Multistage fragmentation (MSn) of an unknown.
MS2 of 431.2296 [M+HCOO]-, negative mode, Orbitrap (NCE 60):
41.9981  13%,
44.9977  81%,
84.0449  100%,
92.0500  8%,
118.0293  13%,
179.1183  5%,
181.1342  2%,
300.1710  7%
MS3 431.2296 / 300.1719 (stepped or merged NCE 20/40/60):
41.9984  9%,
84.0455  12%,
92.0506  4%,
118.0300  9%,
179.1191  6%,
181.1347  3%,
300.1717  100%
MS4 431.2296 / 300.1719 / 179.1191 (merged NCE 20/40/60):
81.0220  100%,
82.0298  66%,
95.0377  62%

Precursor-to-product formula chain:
C22H31N4O5-, minus C5H9NO3 gives C17H22N3O2-, minus C7H7NO gives C10H15N2O-
formula	C21H30N4O3
smiles	N1(C(=O)Nc2ccccc2)CCC(CN(C)C(=O)CCN2CCCC2=O)CC1
